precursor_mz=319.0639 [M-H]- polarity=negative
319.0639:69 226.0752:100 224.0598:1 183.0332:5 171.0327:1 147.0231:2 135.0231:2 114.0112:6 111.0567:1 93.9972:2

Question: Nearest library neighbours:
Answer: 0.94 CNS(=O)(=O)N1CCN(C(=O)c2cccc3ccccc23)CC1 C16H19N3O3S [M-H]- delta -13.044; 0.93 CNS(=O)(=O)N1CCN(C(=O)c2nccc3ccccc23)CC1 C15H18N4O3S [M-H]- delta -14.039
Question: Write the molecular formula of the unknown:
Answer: C11H17ClN4O3S
Question: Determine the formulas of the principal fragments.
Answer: 226.0752 C10H13ClN3O-; 183.0332 C8H8ClN2O-; 114.0112 C5H5ClN-
Question: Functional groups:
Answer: amide, sulfonamide, piperazine, aryl chloride
Question: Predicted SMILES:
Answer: CNS(=O)(=O)N1CCN(C(=O)c2cc(Cl)cn2C)CC1
Question: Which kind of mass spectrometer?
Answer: Bruker timsTOF Pro 2
Question: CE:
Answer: 20 eV
Question: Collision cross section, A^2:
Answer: 175.0
